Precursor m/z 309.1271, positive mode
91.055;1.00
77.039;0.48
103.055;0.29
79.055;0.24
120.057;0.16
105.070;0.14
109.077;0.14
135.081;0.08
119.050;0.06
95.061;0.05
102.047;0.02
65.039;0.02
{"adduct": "[M+H]+", "formula": "C15H20N2O3S", "fragments": "120.057 C8H8O+, 105.070 C8H9+, 103.055 C8H7+, 91.055 C7H7+, 77.039 C6H5+", "groups": "methoxy; benzene ring; imidazole", "name": "2-ethyl-1-(5-methoxy-2,4-dimethylbenzenesulfonyl)-4-methyl-1H-imidazole", "smiles": "O=S(=O)(c1cc(OC)c(C)cc1C)n1cc(C)nc1CC", "instrument": "Bruker timsTOF Pro 2", "collision_energy": "60 eV", "ccs": "170.7"}
